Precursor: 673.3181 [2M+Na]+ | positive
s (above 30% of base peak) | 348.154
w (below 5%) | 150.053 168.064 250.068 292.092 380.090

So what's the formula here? C15H23N3O5. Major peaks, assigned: 348.154 C15H23N3NaO5+; 292.092 C13H14N3O5+. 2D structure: CC(C)(C)c1noc(CCC(=O)N2CCOC(CC(=O)O)C2)n1. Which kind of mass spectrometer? Bruker timsTOF Pro 2. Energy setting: stepped 20/40/60 eV. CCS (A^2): 242.8.
